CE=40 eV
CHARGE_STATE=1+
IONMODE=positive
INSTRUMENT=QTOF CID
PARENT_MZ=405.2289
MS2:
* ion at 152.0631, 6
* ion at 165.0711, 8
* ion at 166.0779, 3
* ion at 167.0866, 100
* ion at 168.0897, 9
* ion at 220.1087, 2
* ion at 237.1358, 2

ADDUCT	[M+H]+
FORMULA	C24H28N4O2
SMILES	C1CC(c2n[nH]cc2C(N)=O)CN(CCOC(c2ccccc2)c2ccccc2)C1
